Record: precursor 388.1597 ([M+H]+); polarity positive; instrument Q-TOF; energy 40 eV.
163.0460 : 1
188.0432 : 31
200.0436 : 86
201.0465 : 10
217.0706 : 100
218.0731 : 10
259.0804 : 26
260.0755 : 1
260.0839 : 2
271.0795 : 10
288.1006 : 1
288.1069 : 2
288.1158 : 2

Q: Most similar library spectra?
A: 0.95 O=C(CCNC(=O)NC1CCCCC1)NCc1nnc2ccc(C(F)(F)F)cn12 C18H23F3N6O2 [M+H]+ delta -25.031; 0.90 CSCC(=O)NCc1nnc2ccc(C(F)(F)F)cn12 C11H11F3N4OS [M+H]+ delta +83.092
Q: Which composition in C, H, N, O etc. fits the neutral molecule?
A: C16H20F3N5O3
Q: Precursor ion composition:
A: C16H21F3N5O3+
Q: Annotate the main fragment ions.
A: 259.0804 C10H10F3N4O+, 217.0706 C8H8F3N4+, 200.0436 C8H5F3N3+, 188.0432 C7H5F3N3+
Q: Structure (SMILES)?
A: CC(C)(C)OC(=O)NCCC(=O)NCc1nnc2ccc(C(F)(F)F)cn12
Q: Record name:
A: tert-butyl N-[2-({[6-(trifluoromethyl)-[1,2,4]triazolo[4,3-a]pyridin-3-yl]methyl}carbamoyl)ethyl]carbamate
